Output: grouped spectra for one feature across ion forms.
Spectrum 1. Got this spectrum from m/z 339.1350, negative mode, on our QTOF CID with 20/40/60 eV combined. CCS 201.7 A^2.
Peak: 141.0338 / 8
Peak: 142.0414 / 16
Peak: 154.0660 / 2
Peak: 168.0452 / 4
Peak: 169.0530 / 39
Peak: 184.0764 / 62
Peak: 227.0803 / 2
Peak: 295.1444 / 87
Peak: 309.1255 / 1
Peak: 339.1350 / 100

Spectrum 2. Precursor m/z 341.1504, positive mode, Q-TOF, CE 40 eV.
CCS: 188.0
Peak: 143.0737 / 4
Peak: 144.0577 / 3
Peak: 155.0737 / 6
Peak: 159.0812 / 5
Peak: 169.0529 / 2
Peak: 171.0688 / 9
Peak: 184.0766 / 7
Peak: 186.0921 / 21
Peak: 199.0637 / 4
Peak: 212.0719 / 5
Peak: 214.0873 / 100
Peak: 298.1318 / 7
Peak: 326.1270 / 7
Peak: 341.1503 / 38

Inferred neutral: 340.1423 from 339.1350 as [M-H]-, 340.1431 from 341.1504 as [M+H]+
formula: C19H20N2O4
fragments: from the [M-H]- precursor, 295.1444 C18H19N2O2-; 184.0764 C12H10NO-; 168.0452 C11H6NO-
smiles: COc1ccc(-c2cncc(C(=O)N3CCC(C)(C(=O)O)C3)c2)cc1
